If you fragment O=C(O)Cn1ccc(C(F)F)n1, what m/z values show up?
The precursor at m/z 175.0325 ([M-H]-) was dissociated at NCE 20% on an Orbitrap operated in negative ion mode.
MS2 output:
- strong [30-100%]: 111.0366; 131.0429
- medium [5-30%]: 91.0302; 175.0329
- weak [0-5%]: 44.9981; 76.0004; 117.0272
